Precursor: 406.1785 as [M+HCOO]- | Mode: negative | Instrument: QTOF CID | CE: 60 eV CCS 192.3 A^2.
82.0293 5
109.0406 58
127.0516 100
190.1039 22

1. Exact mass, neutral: 361.1802
2. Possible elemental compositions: C19H24FN3O3 (+0.4 ppm), C14H28ClN7S (-3.4 ppm), C16H31ClF3NS (-4.1 ppm), C14H27N5O4S (+5.3 ppm), C17H21F2N7 (-6.5 ppm); 54 CHNOPSFCl formulas within 10 ppm
3. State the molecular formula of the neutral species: C19H24FN3O3
4. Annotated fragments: 190.1039 C12H13FN-; 127.0516 C5H7N2O2-; 109.0406 C5H5N2O-; 82.0293 C4H4NO-
5. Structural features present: amide, benzene ring, aryl fluoride
6. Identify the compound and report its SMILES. CC(=O)NC(CCC(N)=O)C(=O)N1CC2(CCCC2)c2c(F)cccc21
